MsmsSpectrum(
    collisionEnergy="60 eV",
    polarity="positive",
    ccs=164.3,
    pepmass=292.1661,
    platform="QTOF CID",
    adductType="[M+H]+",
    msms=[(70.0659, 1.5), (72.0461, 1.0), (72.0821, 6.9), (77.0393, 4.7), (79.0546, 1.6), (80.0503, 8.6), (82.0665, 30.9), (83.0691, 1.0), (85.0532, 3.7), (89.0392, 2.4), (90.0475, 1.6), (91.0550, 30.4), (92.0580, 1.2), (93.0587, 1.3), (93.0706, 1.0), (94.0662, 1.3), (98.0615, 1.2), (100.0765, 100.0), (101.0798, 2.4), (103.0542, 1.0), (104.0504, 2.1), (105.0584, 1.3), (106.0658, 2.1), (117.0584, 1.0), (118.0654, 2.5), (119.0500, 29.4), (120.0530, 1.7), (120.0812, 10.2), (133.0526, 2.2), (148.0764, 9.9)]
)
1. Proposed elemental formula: C15H21N3O3
2. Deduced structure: CNC(=O)c1cccc(CNC(=O)C2NCCOC2C)c1
